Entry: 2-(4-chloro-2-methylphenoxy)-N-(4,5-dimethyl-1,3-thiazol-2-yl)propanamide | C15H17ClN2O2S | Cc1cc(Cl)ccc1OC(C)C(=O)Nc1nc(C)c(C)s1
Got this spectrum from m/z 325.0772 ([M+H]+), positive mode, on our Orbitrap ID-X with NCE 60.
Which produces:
> 30 % | 128.0401 [C5H8N2S+] / 155.0637 [C7H11N2S+]
5–30 % | 87.0260 / 95.0601 / 129.0479 [C5H9N2S+] / 155.0272 [C6H7N2OS+]
≤ 5 % | 53.0383 / 113.0165 [C4H5N2S+] / 125.0151 [C7H6Cl+] / 127.0322 [C5H7N2S+]
